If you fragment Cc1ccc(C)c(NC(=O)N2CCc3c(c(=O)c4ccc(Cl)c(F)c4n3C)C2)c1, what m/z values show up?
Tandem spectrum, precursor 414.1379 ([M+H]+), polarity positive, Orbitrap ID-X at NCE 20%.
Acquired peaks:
pico 414.138 intens. 24
pico 293.049 intens. 100
pico 267.069 intens. 9
pico 250.043 intens. 16
pico 148.076 intens. 11
